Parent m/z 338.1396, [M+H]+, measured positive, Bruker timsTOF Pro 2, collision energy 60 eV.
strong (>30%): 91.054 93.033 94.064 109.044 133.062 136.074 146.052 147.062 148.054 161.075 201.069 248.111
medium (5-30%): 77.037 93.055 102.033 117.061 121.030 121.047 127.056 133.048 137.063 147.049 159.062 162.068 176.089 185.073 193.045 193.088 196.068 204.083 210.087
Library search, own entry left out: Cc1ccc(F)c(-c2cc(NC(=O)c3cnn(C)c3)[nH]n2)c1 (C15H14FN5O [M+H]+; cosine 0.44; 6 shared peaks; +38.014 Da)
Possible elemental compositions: C17H20FNO5 (-0.7 ppm), C12H21ClFN5O3 (+1.9 ppm), C12H23F4NO3S (-3.4 ppm), C8H19F4N7OS (+4.5 ppm), C18H18F3NO2 (+10.0 ppm); 56 CHNOPSFCl formulas within 10 ppm
Which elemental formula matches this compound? C17H20FNO5
Fragment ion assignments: 148.054 C9H7FN+; 147.062 C10H8F+; 146.052 C10H7F+; 136.074 C8H10NO+; 109.044 C7H6F+; 94.064 C6H8N+; 93.033 C6H5O+; 91.054 C7H7+
rdbe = 8
Structure, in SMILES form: O=C(C1=CC(O)C(O)C(O)C1)N1CCOC(c2ccccc2F)C1
